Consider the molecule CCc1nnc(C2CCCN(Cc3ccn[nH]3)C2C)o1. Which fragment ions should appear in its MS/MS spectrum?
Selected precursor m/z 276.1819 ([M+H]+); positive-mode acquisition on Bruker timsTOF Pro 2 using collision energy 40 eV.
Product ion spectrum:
	(81.045 | 27) = C4H5N2+
	(123.092 | 3) = C7H11N2+
	(138.103 | 8) = C7H12N3+
	(140.119 | 8) = C7H14N3+
	(153.103 | 100) = C8H13N2O+
	(179.119 | 4) = C10H15N2O+
	(196.145 | 3) = C10H18N3O+
CCS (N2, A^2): 164.2
